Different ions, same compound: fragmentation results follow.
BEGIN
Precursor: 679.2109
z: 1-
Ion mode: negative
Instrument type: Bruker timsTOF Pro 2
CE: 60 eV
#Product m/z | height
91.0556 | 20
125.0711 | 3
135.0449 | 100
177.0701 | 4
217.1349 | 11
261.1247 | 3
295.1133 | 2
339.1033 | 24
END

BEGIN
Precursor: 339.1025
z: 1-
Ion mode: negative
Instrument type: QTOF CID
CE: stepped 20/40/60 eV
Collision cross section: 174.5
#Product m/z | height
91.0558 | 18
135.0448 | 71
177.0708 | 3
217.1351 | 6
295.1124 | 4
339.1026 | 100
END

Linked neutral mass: 340.1091 from 679.2109 as [2M-H]-, 340.1098 from 339.1025 as [M-H]-
Which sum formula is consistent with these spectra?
C15H20N2O5S
Base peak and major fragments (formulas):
from the [M-H]- precursor, 295.1124 C14H19N2O3S-, 217.1351 C13H17N2O-, 135.0448 C8H7O2-, 91.0558 C7H7-
Top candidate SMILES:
CS(=O)(=O)N1CCCC1CNC(=O)Cc1ccc(C(=O)O)cc1
